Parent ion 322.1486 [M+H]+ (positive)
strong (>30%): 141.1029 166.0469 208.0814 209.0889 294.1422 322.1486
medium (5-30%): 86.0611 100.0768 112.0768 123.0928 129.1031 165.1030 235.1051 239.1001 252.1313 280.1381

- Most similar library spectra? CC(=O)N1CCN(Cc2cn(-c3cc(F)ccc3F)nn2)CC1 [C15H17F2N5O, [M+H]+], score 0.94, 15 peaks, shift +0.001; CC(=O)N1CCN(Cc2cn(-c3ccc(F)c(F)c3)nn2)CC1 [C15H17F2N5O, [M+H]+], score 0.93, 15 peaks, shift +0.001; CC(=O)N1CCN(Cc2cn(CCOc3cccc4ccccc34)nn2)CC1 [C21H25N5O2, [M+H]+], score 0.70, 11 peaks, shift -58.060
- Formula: C15H17F2N5O
- What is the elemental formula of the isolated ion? C15H18F2N5O+
- Interpreted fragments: 280.1381 C13H16F2N5+; 141.1029 C7H13N2O+; 129.1031 C6H13N2O+; 112.0768 C6H10NO+; 100.0768 C5H10NO+; 86.0611 C4H8NO+
- In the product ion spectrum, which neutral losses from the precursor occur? C2H2O (ketene) to 280.1381
- Groups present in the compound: amide, tertiary amine, benzene ring, piperazine, aryl fluoride
- Which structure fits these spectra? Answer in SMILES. CC(=O)N1CCN(Cc2cn(-c3c(F)cccc3F)nn2)CC1
- Which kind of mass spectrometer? Bruker timsTOF Pro 2
- Which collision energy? 20 eV
- Collision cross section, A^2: 178.2
